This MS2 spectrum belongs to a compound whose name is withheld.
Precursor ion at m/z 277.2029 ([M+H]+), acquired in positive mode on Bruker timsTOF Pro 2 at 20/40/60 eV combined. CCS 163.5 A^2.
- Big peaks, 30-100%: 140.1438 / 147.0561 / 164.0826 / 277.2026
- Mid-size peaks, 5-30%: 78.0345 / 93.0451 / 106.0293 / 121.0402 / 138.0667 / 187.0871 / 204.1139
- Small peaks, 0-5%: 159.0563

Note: [M+H]+ assumed; M = 277.2029 - 1.0073 = 276.1956 Da.
There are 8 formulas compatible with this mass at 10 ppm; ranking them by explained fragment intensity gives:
C15H24N4O +2.2 ppm, 94%
C12H25FN4O2 -1.9 ppm, 35%
C13H29N2O2P -3.8 ppm, 35%
Result: C15H24N4O explains the most MS/MS signal at +2.2 ppm, RDBE 6.
Consistent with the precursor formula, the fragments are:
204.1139 C11H14N3O+, loss of C4H11N
187.0871 C11H11N2O+, loss of C4H14N2
164.0826 C8H10N3O+, loss of C7H15N
147.0561 C8H7N2O+, loss of C7H18N2
140.1438 C9H18N+, loss of C6H7N3O
138.0667 C6H8N3O+, loss of C9H17N
121.0402 C6H5N2O+, loss of C9H20N2
106.0293 C6H4NO+, loss of C9H21N3
78.0345 C5H4N+, loss of C10H21N3O
Here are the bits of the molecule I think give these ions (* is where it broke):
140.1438 *C1CC(C)(C)NC(C)(C)C1
138.0667 *Nc1ncccc1C(N)=O
121.0402 *c1ncccc1C(N)=O
106.0293 *C(=O)c1cccnc1*
This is 2-[(2,2,6,6-tetramethylpiperidin-4-yl)amino]pyridine-3-carboxamide (C15H24N4O): CC1(C)CC(Nc2ncccc2C(N)=O)CC(C)(C)N1
